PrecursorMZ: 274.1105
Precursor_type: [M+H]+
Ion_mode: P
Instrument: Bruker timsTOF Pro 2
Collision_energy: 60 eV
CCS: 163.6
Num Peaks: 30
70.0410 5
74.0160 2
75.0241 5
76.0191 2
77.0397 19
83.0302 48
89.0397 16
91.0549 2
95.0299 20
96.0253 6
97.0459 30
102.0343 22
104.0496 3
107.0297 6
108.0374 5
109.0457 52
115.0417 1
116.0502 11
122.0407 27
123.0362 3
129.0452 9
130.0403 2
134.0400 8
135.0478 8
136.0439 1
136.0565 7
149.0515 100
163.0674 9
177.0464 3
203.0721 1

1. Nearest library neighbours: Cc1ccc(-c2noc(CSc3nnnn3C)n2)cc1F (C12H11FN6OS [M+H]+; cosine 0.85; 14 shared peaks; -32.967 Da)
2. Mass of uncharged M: 273.1026
3. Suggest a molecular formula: C13H12FN5O
4. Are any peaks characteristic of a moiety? 109.0457 = fluorobenzyl
5. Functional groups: benzene ring; aryl fluoride
6. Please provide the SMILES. Cc1ccc(-c2noc(CCn3cncn3)n2)c(F)c1
